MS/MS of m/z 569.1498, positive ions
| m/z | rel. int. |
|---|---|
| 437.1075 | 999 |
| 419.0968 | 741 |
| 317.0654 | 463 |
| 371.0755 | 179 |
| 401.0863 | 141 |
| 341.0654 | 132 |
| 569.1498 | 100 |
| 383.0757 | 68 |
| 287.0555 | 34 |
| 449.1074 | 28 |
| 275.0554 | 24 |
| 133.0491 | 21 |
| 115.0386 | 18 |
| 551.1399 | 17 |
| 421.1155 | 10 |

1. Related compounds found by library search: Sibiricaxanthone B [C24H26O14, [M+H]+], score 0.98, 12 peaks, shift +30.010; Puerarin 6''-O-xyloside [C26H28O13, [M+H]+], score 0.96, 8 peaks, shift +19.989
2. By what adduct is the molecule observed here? [M+H]+
3. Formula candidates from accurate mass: C25H28O15 (-0.5 ppm), C20H30F5N2O7PS (-1.1 ppm), C25H22ClF5N6O2 (+2.2 ppm), C18H24F3N8O8P (+3.2 ppm), C23H18F6N8O3 (+3.4 ppm); 400 CHNOPSFCl formulas within 5 ppm
4. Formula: C25H28O15
5. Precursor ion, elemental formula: C25H29O15+
6. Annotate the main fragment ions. 437.1075 C20H21O11+; 419.0968 C20H19O10+; 317.0654 C16H13O7+
7. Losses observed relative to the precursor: C5H8O4 (an anhydropentose) to 437.1075
8. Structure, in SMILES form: COc1cc2c(=O)c3c(O)c(C4OC(CO)C(O)C(O)C4OC4OCC(O)(CO)C4O)c(O)cc3oc2cc1O
9. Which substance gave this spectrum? Polygalaxanthone XI
10. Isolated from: Polygala tenuifolia
11. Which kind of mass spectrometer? Orbitrap ID-X
12. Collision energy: NCE 15
